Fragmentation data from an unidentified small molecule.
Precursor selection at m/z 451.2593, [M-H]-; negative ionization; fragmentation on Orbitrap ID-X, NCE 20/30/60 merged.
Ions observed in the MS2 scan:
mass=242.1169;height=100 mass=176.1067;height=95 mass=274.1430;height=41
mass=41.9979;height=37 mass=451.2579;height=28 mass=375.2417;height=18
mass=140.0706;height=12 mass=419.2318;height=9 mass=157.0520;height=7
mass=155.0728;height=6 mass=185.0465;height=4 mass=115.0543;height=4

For [M-H]- the neutral molecule weighs 451.2593 + 1.0073 = 452.2666.
44 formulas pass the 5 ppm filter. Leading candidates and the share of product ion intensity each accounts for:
C22H37ClN6O2 -0.2 ppm, 100%
C21H37N6O3P +0.2 ppm, 100%
C27H36N2O4 -2.1 ppm, 100%
Tied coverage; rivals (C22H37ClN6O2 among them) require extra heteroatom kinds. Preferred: C27H36N2O4, -2.1 ppm, RDBE 11.
Working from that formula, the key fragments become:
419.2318 C26H31N2O3-, loss of methanol (CH4O)
375.2417 C25H31N2O-, loss of C2H4O3
274.1430 C16H20NO3-, loss of C11H15NO
242.1169 C15H16NO2-, loss of C12H19NO2
176.1067 C11H14NO-, loss of C16H21NO3
140.0706 C7H10NO2-, loss of C20H25NO2
115.0543 C9H7-, loss of C18H28N2O4
41.9979 CNO-, loss of C26H35NO3; cyanate
Give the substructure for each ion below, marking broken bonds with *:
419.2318 *C(=O)C(CC(C)C)NC(=O)C(Cc1ccccc1)NC(=O)c1ccc(C(C)(C)C)cc1
274.1430 *C(Cc1ccccc1)C(=O)NC(CC(C)C)C(=O)OC
242.1169 *C(=O)C(CC(C)C)NC(=O)C(*)Cc1ccccc1
176.1067 *NC(=O)c1ccc(C(C)(C)C)cc1
Assigned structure c1cc(C(C)(C)C)ccc1C(=O)NC(Cc1ccccc1)C(=O)NC(CC(C)C)C(=O)OC; molecular formula C27H36N2O4.
